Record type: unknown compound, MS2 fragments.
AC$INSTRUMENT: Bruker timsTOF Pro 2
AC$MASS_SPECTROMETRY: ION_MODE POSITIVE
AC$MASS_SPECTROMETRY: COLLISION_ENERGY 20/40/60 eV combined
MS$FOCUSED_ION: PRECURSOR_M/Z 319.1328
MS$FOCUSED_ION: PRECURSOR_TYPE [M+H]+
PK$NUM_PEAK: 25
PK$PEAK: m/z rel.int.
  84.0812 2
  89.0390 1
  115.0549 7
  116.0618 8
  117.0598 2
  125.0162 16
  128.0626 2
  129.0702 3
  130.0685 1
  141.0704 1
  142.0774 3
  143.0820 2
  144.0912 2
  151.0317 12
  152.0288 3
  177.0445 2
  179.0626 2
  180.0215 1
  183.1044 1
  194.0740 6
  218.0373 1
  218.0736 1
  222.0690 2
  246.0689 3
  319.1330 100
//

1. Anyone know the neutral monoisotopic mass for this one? 318.1247
2. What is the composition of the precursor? C16H20ClN4O+
3. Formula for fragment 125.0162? C7H6Cl+
4. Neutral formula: C16H19ClN4O
5. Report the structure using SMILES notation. CCn1nncc1C(=O)N1CCCCC1c1cccc(Cl)c1
